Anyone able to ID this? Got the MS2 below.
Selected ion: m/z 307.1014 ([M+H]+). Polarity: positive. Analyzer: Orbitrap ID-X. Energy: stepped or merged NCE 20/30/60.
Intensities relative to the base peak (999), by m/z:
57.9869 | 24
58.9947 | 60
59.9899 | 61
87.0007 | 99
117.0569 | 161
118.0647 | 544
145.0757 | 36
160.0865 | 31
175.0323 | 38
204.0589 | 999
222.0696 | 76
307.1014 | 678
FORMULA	C17H14N4S
SMILES	Cc1cccc(-c2nc3n(n2)N=C(c2ccccc2)CS3)c1
